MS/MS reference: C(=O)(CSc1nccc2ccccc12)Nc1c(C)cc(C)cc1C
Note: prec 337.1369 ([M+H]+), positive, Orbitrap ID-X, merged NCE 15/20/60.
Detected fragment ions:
Product m/z;intensity
128.050;0.03
146.060;0.10
173.029;0.06
174.037;0.81
202.033;1.00
337.137;0.14
